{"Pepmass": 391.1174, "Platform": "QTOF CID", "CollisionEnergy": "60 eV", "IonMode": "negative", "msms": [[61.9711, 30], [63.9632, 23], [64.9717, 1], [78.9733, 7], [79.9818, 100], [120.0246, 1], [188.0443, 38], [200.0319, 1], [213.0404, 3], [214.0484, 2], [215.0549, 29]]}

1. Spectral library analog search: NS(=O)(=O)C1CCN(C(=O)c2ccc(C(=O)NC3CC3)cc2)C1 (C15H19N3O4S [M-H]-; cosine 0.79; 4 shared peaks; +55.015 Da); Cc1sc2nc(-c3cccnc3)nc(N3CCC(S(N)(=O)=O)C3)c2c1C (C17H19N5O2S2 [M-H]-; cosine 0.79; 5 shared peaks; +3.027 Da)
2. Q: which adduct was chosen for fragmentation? [M-H]-
3. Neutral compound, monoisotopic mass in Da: 392.1242
4. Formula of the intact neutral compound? C14H19F3N6O2S
5. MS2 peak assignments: 213.0404 C8H4F3N4-, 79.9818 H2NO2S-, 78.9733 HNO2S-, 63.9632 O2S-, 61.9711 NOS-
6. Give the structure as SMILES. Cc1c(N2CCC(CS(N)(=O)=O)CC2)nn2c(C(F)(F)F)nnc2c1C
